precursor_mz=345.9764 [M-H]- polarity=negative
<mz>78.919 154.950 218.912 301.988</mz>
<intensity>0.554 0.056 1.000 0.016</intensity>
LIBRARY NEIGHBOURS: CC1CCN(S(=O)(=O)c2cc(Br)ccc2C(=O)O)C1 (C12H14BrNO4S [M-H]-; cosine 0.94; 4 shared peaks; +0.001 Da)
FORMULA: C12H14BrNO4S
FRAGMENTS: 218.912 C6H4BrO2S-; 154.950 C6H4Br-; 78.919 Br-
SMILES: C=C(C)CN(C)S(=O)(=O)c1cc(Br)ccc1C(=O)O
INSTRUMENT: Bruker timsTOF Pro 2
COLLISION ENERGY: 20/40/60 eV combined
CCS: 258.6
